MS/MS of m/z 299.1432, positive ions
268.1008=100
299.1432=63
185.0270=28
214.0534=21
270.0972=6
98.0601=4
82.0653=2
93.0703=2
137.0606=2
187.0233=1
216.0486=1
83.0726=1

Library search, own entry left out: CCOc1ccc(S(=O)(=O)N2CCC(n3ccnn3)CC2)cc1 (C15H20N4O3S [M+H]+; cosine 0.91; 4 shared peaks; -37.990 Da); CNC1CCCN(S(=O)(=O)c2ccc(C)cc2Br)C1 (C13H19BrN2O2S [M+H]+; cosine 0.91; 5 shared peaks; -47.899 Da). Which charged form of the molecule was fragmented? [M+H]+. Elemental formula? C14H22N2O3S. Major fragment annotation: 268.1008 C13H18NO3S+, 214.0534 C9H12NO3S+, 185.0270 C8H9O3S+. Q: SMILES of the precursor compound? CNC1CCCN(S(=O)(=O)c2cc(C)ccc2OC)C1. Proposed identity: 1-(2-methoxy-5-methylbenzenesulfonyl)-N-methylpiperidin-3-amine. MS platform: Bruker timsTOF Pro 2. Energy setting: 20 eV. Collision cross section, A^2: 168.1.
